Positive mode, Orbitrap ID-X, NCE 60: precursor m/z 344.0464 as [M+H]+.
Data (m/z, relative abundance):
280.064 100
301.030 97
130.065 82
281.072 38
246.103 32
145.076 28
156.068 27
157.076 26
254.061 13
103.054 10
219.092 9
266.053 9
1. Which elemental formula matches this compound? C16H11Cl2N5
2. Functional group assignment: benzene ring; indole; aryl chloride
3. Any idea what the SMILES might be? Cc1ccc2[nH]cc(-c3nnnn3-c3ccc(Cl)c(Cl)c3)c2c1
